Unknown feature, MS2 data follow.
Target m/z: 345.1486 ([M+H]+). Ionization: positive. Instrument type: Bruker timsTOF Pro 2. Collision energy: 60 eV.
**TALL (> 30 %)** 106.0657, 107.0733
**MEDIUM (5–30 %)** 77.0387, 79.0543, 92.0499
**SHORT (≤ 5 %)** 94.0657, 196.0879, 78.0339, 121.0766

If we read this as [M+H]+, the neutral should be 345.1486 - 1.0073 = 344.1413 Da.
Candidates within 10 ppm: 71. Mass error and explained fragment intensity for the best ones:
C13H18F2N6O3 +1.4 ppm, 100%
C16H20N6OS -1.8 ppm, 100%
C18H21ClN4O +2.7 ppm, 100%
C11H15F3N10 -5.8 ppm, 100%
Fragment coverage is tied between C18H21ClN4O and C11H15F3N10; the assignment is C18H21ClN4O (+2.7 ppm, RDBE 10).
Here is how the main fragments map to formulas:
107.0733 C7H9N+, loss of C11H13ClN3O
106.0657 C7H8N+, loss of C11H14ClN3O
94.0657 C6H8N+, loss of C12H14ClN3O
92.0499 C6H6N+, loss of C12H16ClN3O
77.0387 C6H5+, loss of C12H17ClN4O
Rough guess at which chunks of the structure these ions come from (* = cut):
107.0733 *Cc1cncc(C)c1
106.0657 *Cc1cncc(C)c1
94.0657 *c1cncc(C)c1
92.0499 *c1cncc(C)c1
Record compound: 3-chloro-N-[(5-methylpyridin-3-yl)methyl]-5-(piperidine-1-carbonyl)pyridin-2-amine [C18H21ClN4O] Cc1cncc(CNc2ncc(C(=O)N3CCCCC3)cc2Cl)c1
